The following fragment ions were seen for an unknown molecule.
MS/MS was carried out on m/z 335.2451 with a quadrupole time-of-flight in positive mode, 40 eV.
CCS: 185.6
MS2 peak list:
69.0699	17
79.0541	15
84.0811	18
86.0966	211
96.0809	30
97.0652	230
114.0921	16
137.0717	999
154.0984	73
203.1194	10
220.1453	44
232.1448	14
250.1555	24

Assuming [M+H]+, what neutral mass results? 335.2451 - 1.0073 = 334.2378 Da.
formula_candidates=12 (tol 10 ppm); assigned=C18H30N4O2; error=+2.8 ppm; rdbe=6
Fragment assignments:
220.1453 C12H18N3O+, loss of C6H13NO
154.0984 C7H12N3O+, loss of C11H19NO
137.0717 C7H9N2O+, loss of C11H22N2O
97.0652 C6H9O+, loss of C12H22N4O
86.0966 C5H12N+, loss of C13H19N3O2
Observed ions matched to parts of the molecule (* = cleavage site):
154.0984 *NC(=O)c1cc(CCC)n[nH]1
137.0717 *C(=O)c1cc(CCC)n[nH]1
97.0652 *CC1(*)CCOCC1
86.0966 *N1CCCCC1
Taken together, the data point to N-{[4-(piperidin-1-yl)oxan-4-yl]methyl}-3-propyl-1H-pyrazole-5-carboxamide (C18H30N4O2; C1CC(CNC(=O)c2cc(CCC)n[nH]2)(N2CCCCC2)CCO1).
